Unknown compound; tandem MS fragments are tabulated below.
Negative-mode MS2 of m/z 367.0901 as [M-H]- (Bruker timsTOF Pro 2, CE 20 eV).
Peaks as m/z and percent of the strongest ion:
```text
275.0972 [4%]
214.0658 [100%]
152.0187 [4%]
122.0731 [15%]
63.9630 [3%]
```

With [M-H]- as the ion type, we get M = 367.0901 + 1.0073 = 368.0974.
Taking C15H20N4O3S2 from the 138 candidates at 10 ppm (-0.8 ppm error, RDBE 8).
Assigned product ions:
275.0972 C13H15N4OS-, loss of C2H4O2S
214.0658 C8H12N3O2S-, loss of C7H7NOS
152.0187 C7H6NOS-, loss of C8H13N3O2S
122.0731 C6H8N3-, loss of C9H11NO3S2
Spectrum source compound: Cn1cc(C2CS(=O)(=O)CCN2C(=O)NCCc2ccsc2)cn1, C15H20N4O3S2.
